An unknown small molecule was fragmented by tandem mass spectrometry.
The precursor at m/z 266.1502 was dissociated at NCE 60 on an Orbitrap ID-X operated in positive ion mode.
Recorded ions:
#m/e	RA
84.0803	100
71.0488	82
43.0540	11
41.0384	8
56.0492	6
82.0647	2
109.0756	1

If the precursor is [M+H]+, then M = 266.1502 - 1.0073 = 265.1429 Da.
Against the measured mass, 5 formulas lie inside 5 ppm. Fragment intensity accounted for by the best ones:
C13H19N3O3 +1.1 ppm, 100%
C10H20FN3O4 -3.2 ppm, 99%
C7H20N7O2P +5.0 ppm, 100%
Rather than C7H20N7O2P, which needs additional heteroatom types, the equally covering C13H19N3O3 is selected (+1.1 ppm, RDBE 6).
The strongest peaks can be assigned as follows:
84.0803 C5H10N+, loss of C8H10N2O3; tetrahydropyridinium (piperidine type)
71.0488 C4H7O+, loss of C9H13N3O2
56.0492 C3H6N+, loss of C10H14N2O3
43.0540 C3H7+, loss of C10H13N3O3
41.0384 C3H5+, loss of C10H15N3O3
Hence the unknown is Cc1nc(C2CCCCN2C(=O)C2CCCO2)no1, corresponding to C13H19N3O3.
